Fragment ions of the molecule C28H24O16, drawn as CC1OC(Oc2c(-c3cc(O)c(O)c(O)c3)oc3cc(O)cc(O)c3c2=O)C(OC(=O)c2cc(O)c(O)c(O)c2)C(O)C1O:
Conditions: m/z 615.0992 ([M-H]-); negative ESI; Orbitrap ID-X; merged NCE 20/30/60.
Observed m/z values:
65.0031 3 C4HO-
83.0137 3 C4H3O2-
107.0137 8 C6H3O2-
109.0294 6 C6H5O2-
125.0241 7 C6H5O3-
137.0243 21 C7H5O3-
151.0035 44 C7H3O4-
163.0035 4 C8H3O4-
165.0191 3 C8H5O4-
169.0139 3 C7H5O5-
178.9982 22 C8H3O5-
227.0339 3
243.0287 3 C13H7O5-
271.0232 6 C14H7O6-
317.0283 100 C15H9O8-
615.0981 4 C28H23O16-
